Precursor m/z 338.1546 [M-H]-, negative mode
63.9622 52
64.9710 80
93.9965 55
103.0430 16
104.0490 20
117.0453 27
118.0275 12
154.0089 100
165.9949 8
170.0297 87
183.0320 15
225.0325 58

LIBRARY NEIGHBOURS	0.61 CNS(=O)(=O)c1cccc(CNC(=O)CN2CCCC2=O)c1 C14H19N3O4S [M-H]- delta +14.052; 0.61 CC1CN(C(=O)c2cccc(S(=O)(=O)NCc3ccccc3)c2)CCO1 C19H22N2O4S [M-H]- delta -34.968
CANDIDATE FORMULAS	C16H25N3O3S (+0.6 ppm), C14H27F2N3S2 (+1.3 ppm), C19H21F4N (+2.5 ppm), C15H28Cl2FN3 (-7.5 ppm); 40 CHNOPSFCl formulas within 10 ppm
FORMULA	C16H25N3O3S
NAME	3-(cyclopentylmethyl)-3-methyl-1-{[4-(methylsulfamoyl)phenyl]methyl}urea
SMILES	CNS(=O)(=O)c1ccc(CNC(=O)N(C)CC2CCCC2)cc1
INSTRUMENT	Bruker timsTOF Pro 2
COLLISION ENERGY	60 eV
CCS	187.9
